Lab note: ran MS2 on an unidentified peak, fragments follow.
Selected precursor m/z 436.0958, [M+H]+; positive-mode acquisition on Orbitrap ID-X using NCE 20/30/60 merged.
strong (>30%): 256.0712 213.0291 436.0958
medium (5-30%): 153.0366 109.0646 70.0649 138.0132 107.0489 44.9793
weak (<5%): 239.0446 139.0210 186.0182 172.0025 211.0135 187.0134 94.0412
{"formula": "C20H19F2N3O2S2", "smiles": "COc1ccc(SCC(=O)N2CCN(c3nc4c(F)cc(F)cc4s3)CC2)cc1"}
